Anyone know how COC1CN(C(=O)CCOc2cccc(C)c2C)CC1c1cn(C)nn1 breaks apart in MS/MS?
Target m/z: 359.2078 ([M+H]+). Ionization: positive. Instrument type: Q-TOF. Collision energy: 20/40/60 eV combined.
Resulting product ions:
# tall
108.0686 [C6H8N2+], 183.1249 [C8H15N4O+], 237.1351 [C11H17N4O2+], 359.2081 [C19H27N4O3+]
# medium
80.0494 [C5H6N+], 82.0652 [C5H8N+], 94.0652 [C6H8N+], 105.0701 [C8H9+], 107.0629, 111.0680, 123.0858, 124.0778 [C7H10NO+], 126.0918 [C7H12NO+], 135.0813 [C9H11O+], 177.0921 [C11H13O2+]
Ion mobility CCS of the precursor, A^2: 190.0
